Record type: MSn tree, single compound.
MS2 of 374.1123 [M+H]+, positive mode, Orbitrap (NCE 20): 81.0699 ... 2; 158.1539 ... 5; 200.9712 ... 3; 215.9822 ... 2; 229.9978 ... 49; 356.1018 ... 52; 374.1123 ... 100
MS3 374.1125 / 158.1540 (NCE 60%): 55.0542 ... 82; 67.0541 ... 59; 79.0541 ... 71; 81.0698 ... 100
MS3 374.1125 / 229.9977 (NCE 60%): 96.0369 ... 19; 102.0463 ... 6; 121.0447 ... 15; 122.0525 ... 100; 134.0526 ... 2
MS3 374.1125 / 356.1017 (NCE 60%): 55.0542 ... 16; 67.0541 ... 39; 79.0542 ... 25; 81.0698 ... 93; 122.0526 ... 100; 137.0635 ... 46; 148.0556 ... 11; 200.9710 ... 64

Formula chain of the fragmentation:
C17H26BrFNO2+, minus C8H6BrFO gives C9H20NO+
C17H26BrFNO2+, minus C8H16O2 gives C9H10BrFN+
C17H26BrFNO2+, minus H2O gives C17H24BrFNO+
Formula: C17H25BrFNO2
Smiles: OCC(CNCC(O)c1ccc(F)c(Br)c1)CC1CCCC1
